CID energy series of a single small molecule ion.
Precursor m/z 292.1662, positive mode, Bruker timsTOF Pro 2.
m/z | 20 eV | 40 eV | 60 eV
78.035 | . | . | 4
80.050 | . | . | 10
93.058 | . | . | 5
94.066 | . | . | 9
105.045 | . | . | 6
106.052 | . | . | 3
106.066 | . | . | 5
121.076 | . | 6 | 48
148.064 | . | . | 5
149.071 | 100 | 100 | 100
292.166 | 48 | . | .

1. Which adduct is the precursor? [M+H]+
2. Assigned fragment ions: 149.071 C8H9N2O+; 121.076 C7H9N2+
3. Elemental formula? C15H21N3O3
4. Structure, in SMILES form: Cc1ccc(NC(=O)N2CCOC3(CCOC3)C2)c(C)n1
